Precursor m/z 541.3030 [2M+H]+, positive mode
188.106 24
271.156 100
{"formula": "C15H18N4O", "fragments": "271.156 C15H19N4O+, 188.106 C12H14NO+", "name": "3-cyclopropyl-N-[2-(3-methyl-4H-1,2,4-triazol-4-yl)ethyl]benzamide", "smiles": "Cc1nncn1CCNC(=O)c1cccc(C2CC2)c1", "instrument": "Bruker timsTOF Pro 2", "collision_energy": "20 eV", "ccs": "226.1"}
